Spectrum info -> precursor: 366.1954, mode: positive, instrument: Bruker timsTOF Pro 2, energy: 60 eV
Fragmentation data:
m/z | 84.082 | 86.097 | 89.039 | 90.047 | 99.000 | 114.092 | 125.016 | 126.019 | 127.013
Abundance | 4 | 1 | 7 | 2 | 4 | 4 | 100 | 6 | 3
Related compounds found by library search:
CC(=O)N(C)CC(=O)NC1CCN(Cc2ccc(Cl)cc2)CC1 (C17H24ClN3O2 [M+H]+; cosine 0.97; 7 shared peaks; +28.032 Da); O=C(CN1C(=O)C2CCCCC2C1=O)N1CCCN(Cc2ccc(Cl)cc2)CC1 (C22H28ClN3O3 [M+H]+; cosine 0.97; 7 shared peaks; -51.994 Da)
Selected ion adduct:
[M+H]+
What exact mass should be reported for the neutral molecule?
365.1870
Formula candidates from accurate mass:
C16H29ClFN3O3 (-0.1 ppm), C19H28ClN3O2 (+3.1 ppm), C24H28ClN (-8.0 ppm); 44 CHNOPSFCl formulas within 10 ppm
Based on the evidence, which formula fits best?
C19H28ClN3O2
Which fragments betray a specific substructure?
125.016 = chlorobenzyl; 84.082 = tetrahydropyridinium (piperidine type)
Ring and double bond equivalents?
7
Assigned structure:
CCN1CCOC(C(=O)NC2CCN(Cc3ccc(Cl)cc3)CC2)C1
